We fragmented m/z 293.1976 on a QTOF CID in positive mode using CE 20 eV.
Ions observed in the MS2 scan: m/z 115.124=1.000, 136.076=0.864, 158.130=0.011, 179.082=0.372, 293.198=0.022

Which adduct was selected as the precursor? [M+H]+
So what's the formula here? C15H24N4O2
2D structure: Cc1cc(C)c(CNC(=O)N2CCN(CC)CC2)c(=O)[nH]1
